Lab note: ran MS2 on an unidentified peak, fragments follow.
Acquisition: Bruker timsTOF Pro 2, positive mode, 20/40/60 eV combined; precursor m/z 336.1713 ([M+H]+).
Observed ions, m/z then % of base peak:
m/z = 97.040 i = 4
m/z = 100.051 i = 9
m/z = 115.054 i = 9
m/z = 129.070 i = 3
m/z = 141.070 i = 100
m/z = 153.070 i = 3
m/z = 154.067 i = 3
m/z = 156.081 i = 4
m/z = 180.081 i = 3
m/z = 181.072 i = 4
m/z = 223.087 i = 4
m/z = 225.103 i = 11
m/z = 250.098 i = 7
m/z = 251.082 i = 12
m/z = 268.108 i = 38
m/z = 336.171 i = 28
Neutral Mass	335.1634
Precursor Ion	C20H22N3O2+
Formula	C20H21N3O2
Rdbe	12
Groups	amide; benzene ring
Smiles	O=C(Cc1noc(Cc2cccc3ccccc23)n1)NC1CCCC1
